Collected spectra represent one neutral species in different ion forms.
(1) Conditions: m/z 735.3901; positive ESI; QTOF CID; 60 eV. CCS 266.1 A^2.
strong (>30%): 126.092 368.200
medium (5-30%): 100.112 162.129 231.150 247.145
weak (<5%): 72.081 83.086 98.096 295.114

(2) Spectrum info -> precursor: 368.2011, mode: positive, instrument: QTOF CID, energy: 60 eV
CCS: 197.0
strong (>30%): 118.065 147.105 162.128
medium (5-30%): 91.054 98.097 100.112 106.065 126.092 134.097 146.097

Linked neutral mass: 367.1914 from 735.3901 as [2M+H]+, 367.1938 from 368.2011 as [M+H]+
Formula	C18H29N3O3S
Fragments	from the [M+H]+ precursor, 126.092 C7H12NO+; 118.065 C8H8N+; 100.112 C6H14N+; 98.097 C6H12N+; 91.054 C7H7+
Smiles	CCN(CC)S(=O)(=O)c1ccc(CNC(=O)N2CCCCCC2)cc1
